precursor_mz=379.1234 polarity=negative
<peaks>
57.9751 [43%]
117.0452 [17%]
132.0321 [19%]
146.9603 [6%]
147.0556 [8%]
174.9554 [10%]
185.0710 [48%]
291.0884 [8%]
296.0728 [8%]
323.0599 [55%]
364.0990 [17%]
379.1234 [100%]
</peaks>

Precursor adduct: [M-H]-
Which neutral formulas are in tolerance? C20H20N4O2S (-0.1 ppm), C12H28Cl2FN4O2P (-1.1 ppm), C18H25N2O3PS (-4.4 ppm), C13H22F5N2O3P (+4.9 ppm); 64 CHNOPSFCl formulas within 5 ppm
Assigned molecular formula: C20H20N4O2S
SMILES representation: COc1ccc(N(C)c2nnc(-c3ccc(NC(=O)C4CC4)cc3)s2)cc1
Instrument: Orbitrap ID-X
Energy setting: NCE 20/45/60 merged
